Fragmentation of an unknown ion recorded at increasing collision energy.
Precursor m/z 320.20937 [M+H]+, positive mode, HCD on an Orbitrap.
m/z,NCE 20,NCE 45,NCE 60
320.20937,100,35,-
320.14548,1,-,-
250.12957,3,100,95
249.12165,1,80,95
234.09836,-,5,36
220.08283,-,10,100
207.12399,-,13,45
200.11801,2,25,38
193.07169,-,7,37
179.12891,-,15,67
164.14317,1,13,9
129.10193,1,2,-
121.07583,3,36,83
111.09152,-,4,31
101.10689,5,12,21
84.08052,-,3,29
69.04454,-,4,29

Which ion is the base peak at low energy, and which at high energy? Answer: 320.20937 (C16H26N5O2+) and 220.08283 (C9H10N5O2+), respectively.
FRAGMENTS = 250.12957 C11H16N5O2+; 249.12165 C11H15N5O2+; 234.09836 C10H12N5O2+; 220.08283 C9H10N5O2+; 207.12399 C10H15N4O+; 193.07169 C8H9N4O2+; 179.12891 C9H15N4+; 84.08052 C5H10N+
FORMULA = C16H25N5O2
SMILES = CCCCCn1c(N2CCCCC2)nc2c1c(=O)[nH]c(=O)n2C
